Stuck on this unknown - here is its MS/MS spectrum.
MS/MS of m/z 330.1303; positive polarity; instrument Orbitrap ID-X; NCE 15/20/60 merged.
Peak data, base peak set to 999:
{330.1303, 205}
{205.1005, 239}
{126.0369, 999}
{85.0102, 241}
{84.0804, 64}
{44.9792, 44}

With [M+H]+ as the ion type, we get M = 330.1303 - 1.0073 = 329.1230.
Elemental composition C14H23N3O2S2 (-0.4 ppm, RDBE 5), picked from 27 formulas within 5 ppm.
The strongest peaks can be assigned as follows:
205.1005 C8H17N2O2S+, loss of C6H7NS
126.0369 C6H8NS+, loss of C8H16N2O2S
84.0804 C5H10N+, loss of C9H14N2O2S2; tetrahydropyridinium (piperidine type)
44.9792 CHS+, loss of C13H23N3O2S
Annotation: Cc1nc(C)c(CN2CCCC(NS(=O)(=O)C3CC3)C2)s1, C14H23N3O2S2
